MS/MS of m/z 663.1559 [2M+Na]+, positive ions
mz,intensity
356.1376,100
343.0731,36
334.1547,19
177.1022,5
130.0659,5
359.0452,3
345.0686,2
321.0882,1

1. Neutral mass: 320.0831
2. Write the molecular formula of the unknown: C15H16N2O4S
3. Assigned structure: c1coc(C(=O)N2CCc3ccc(S(=O)(=O)NCC)cc32)c1
4. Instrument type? Bruker timsTOF Pro 2
5. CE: 20/40/60 eV combined
6. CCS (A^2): 242.2
